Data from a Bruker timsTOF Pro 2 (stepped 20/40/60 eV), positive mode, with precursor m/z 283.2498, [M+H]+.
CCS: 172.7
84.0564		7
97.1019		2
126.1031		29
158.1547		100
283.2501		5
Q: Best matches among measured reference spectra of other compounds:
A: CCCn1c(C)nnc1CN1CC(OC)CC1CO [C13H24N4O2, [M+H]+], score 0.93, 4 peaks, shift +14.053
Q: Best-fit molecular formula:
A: C15H30N4O
Q: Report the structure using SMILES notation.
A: CCCn1c(C)nnc1CN(C)C(CO)CC(C)(C)C
